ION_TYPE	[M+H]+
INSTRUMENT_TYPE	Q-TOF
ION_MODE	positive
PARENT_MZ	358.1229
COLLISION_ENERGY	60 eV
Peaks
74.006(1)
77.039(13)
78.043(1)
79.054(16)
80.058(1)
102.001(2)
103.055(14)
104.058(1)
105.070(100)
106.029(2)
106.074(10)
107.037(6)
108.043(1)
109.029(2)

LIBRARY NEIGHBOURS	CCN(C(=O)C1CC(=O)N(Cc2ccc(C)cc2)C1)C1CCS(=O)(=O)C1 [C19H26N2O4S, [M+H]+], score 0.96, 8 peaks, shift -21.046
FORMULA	C18H19N3O3S
GROUPS	amide; thioether; benzene ring; furan
SMILES	Cc1occc1-c1nnc(SCCC(=O)NCCc2ccccc2)o1
NAME	3-{[5-(2-methylfuran-3-yl)-1,3,4-oxadiazol-2-yl]sulfanyl}-N-(2-phenylethyl)propanamide
